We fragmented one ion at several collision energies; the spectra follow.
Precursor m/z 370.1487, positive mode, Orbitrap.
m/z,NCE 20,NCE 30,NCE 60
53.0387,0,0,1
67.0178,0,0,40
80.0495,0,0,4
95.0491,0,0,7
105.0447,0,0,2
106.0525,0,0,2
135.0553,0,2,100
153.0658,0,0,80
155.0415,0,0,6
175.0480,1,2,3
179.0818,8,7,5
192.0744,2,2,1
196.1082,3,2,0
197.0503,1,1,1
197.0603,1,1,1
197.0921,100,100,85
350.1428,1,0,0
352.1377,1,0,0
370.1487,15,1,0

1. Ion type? [M+H]+
2. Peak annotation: 153.0658 C7H9N2O2+; 135.0553 C7H7N2O+; 67.0178 C4H3O+
3. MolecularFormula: C16H18F3N5O2
4. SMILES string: CC1Cc2c(C(=O)N3CCc4[nH]nc(C(F)(F)F)c4C3)n[nH]c2C(C)O1
